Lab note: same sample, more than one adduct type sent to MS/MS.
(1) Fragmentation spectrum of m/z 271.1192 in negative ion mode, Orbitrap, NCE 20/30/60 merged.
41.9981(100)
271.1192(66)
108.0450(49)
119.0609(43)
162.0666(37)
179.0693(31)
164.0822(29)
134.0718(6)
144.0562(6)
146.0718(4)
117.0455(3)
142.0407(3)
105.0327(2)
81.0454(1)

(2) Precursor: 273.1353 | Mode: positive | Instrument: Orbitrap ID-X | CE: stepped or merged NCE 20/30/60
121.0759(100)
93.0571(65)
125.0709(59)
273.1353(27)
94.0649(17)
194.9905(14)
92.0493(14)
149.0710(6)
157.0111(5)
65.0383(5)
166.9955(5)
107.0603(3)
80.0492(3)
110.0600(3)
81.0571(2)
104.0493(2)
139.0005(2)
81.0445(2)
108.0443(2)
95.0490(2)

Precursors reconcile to 272.1265 from 271.1192 as [M-H]-, 272.1280 from 273.1353 as [M+H]+.
1. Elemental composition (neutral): C14H16N4O2
2. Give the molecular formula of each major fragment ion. from the [M-H]- precursor, 179.0693 C8H9N3O2-; 162.0666 C8H8N3O-; 119.0609 C7H7N2-; 108.0450 C6H6NO-; 41.9981 CNO-
3. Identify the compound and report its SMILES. O=C(NOCc1cccnc1)C1CCCc2cn[nH]c21
